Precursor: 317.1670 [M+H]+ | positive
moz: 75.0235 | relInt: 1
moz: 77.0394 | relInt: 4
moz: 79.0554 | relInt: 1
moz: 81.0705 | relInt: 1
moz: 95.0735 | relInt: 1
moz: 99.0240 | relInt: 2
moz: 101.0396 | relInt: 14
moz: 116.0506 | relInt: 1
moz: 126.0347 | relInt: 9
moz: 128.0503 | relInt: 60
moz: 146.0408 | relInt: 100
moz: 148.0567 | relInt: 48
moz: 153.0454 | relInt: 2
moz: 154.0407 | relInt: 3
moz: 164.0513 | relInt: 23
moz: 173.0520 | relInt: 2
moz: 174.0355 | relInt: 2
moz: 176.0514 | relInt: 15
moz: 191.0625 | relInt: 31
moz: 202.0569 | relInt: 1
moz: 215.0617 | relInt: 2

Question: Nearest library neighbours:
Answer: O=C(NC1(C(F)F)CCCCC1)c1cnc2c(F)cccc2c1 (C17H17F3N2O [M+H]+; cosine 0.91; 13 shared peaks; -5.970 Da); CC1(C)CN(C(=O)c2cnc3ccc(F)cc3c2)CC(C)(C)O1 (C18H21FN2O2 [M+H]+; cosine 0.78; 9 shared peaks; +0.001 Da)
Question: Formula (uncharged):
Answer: C18H21FN2O2
Question: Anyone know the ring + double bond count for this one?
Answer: 9
Question: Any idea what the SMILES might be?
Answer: CCC1(O)CCC(NC(=O)c2cnc3c(F)cccc3c2)CC1
Question: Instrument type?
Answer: Bruker timsTOF Pro 2
Question: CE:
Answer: 60 eV
Question: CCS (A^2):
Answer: 181.9
